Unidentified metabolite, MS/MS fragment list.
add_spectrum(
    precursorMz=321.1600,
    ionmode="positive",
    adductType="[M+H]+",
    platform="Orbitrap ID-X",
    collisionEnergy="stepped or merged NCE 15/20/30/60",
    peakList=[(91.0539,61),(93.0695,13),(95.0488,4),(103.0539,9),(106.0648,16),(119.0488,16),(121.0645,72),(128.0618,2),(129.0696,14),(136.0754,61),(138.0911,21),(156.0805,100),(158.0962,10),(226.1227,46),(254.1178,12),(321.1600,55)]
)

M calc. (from [M+H]+): 321.1600 - 1.0073 = 320.1527 Da
Mass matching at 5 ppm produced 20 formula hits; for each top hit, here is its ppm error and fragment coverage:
C11H22FN6O2P +0.4 ppm, 73%
C20H20N2O2 +0.8 ppm, 100%
C10H18F2N8O2 +2.0 ppm, 94%
C17H21FN2O3 -2.8 ppm, 100%
C10H21FN8OS -4.9 ppm, 97%
Tie-break: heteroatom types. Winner C20H20N2O2 (+0.8 ppm, RDBE 12); runner-up C17H21FN2O3 needs more element kinds.
Product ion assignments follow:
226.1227 C15H16NO+, loss of C5H5NO
156.0805 C11H10N+, loss of C9H11NO2
136.0754 C8H10NO+, loss of C12H11NO
121.0645 C8H9O+, loss of C12H12N2O
91.0539 C7H7+, loss of C13H14N2O2; benzyl/tropylium
Substructures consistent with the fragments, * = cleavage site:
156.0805 *C(c1ccccc1)n1cccc1
136.0754 *NCCc1ccc(O)cc1
121.0645 *CCc1ccc(O)cc1
Taken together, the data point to O=C(NCCc1ccc(O)cc1)C(c1ccccc1)n1cccc1 (C20H20N2O2).
